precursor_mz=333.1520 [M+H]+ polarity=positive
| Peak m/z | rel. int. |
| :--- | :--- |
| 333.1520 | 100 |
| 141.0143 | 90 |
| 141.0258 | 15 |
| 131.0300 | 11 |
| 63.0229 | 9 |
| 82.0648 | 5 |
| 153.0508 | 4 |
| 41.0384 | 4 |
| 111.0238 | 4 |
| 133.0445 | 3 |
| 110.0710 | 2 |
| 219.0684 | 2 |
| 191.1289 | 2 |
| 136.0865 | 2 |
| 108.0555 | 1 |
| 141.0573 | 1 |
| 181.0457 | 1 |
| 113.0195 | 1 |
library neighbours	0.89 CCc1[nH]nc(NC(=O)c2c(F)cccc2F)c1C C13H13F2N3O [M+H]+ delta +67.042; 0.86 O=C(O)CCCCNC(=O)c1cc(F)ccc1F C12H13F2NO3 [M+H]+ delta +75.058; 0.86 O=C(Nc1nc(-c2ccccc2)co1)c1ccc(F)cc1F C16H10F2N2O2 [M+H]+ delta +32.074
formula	C17H18F2N4O
smiles	c1(F)cc(F)cc(C(=O)N2CCC(c3nncn3C3CC3)CC2)c1
instrument	Orbitrap ID-X, MSn scans merged into one pseudo-MS2
collision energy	stepped or merged NCE 15/20/40/45/60
